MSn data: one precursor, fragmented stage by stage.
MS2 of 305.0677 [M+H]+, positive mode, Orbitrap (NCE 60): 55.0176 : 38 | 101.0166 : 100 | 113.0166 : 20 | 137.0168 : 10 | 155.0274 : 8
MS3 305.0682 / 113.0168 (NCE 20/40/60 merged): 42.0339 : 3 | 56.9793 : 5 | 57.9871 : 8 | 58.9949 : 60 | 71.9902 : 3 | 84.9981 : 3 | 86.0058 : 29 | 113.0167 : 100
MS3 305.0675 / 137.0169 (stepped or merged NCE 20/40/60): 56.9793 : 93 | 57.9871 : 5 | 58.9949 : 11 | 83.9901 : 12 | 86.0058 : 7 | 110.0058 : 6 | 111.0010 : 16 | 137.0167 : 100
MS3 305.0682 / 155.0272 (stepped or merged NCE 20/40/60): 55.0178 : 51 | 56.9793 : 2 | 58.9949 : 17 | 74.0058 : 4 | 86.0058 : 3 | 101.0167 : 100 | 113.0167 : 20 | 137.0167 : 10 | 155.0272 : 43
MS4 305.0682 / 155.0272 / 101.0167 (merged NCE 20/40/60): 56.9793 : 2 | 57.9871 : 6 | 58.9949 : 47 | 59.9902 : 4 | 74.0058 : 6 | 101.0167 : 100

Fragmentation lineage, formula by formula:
C11H12F3N4OS+, minus C7H7F3N2O gives C4H5N2S+
C11H12F3N4OS+, minus C5H7F3N2O gives C6H5N2S+
C11H12F3N4OS+, minus C5H5F3N2 gives C6H7N2OS+, minus C3H2O gives C3H5N2S+
1. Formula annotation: C11H11F3N4OS
2. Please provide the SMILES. Cc1cc(C(F)(F)F)nn1CCC(=O)Nc1nccs1
